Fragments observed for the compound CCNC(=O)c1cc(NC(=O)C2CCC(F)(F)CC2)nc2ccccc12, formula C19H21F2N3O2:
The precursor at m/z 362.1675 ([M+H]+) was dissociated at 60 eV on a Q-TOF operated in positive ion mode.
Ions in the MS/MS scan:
m/z 77.039 : 15 <C6H5+>; 79.055 : 30 <C6H7+>; 99.061 : 61 <C6H8F+>; 116.050 : 10; 128.050 : 73 <C9H6N+>; 143.061 : 15; 144.045 : 7; 144.069 : 10 <C9H8N2+>; 145.077 : 39; 161.072 : 23; 171.057 : 8; 173.072 : 17; 188.083 : 32; 188.119 : 7; 199.087 : 8 <C12H11N2O+>; 216.114 : 100
